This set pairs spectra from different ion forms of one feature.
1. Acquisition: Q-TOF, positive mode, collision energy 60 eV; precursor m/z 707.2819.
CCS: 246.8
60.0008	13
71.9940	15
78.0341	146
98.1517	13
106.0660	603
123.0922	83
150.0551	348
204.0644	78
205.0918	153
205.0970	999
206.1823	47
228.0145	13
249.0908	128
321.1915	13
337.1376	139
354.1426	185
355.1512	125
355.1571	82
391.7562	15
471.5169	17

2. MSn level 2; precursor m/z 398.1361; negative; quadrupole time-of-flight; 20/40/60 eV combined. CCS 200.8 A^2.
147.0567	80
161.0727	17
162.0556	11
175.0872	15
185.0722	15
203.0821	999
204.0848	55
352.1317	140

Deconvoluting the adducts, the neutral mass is 353.1373 from 707.2819 as [2M+H]+; 353.1379 from 398.1361 as [M+HCOO]-.
Formula: C19H19N3O4
Fragments: from the [2M+H]+ precursor, 205.0970 C11H13N2O2+; 150.0551 C8H8NO2+; 123.0922 C7H11N2+; 106.0660 C7H8N+; 78.0341 C5H4N+
Smiles: CC(NC(=O)C1CC(=O)N(c2ccc3c(c2)OCO3)C1)c1ccccn1
Name: 1-(1,3-dioxaindan-5-yl)-5-oxo-N-[1-(pyridin-2-yl)ethyl]pyrrolidine-3-carboxamide
